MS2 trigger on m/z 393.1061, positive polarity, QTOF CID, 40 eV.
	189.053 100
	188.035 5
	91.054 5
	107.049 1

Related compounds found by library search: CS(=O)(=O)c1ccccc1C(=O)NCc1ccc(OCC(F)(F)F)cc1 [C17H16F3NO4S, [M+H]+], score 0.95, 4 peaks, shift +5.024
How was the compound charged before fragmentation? [M+H]+
Candidate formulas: C19H15F3N2O4 (+1.1 ppm), C17H15ClF2N6O (+6.2 ppm), C10H23ClFN6O3PS (+6.6 ppm), C11H25ClN4O5S2 (+8.5 ppm); 187 CHNOPSFCl formulas within 10 ppm
Best-fit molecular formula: C19H15F3N2O4
For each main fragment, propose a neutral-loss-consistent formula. 189.053 C9H8F3O+; 91.054 C7H7+
Inferred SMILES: c1(OCC(F)(F)F)cccc(CNC(=O)c2ccc3c(c2)C(=O)N(C)C3=O)c1
